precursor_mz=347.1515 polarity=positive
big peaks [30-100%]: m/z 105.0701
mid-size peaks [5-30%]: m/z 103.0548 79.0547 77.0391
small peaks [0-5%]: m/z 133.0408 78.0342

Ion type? [M+H]+. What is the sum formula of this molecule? C20H18N4O2. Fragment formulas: 105.0701 C8H9+, 103.0548 C8H7+, 79.0547 C6H7+, 77.0391 C6H5+. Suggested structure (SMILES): Cc1ccc(Cn2cccc(NC(=O)c3cc(C#N)cn3C)c2=O)cc1. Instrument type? Bruker timsTOF Pro 2. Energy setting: 60 eV. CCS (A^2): 192.4.
